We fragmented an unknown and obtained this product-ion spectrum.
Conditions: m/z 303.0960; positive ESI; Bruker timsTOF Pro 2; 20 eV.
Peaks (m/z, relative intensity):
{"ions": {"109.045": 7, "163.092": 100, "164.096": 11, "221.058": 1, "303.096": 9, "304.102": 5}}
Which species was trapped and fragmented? [M+H-CH3OH]+
Identify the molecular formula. C17H19FN2O2S
Proposed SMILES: COCc1csc(NC(=O)C2(c3ccc(F)cc3)CCCC2)n1
Assigned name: 1-(4-fluorophenyl)-N-[4-(methoxymethyl)-1,3-thiazol-2-yl]cyclopentane-1-carboxamide
